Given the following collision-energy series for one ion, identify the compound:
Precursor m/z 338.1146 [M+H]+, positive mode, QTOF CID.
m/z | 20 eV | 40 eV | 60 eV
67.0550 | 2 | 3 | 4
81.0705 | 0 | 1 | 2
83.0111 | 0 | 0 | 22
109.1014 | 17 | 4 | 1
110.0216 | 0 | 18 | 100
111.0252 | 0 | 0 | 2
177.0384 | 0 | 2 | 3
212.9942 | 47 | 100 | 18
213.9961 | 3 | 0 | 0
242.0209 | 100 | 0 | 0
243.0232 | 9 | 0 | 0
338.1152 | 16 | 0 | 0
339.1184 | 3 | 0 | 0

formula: C13H18F3N3O2S
smiles: O=S(=O)(NCCC1=CCCCC1)c1cnn(CC(F)(F)F)c1
name: N-[2-(cyclohex-1-en-1-yl)ethyl]-1-(2,2,2-trifluoroethyl)-1H-pyrazole-4-sulfonamide
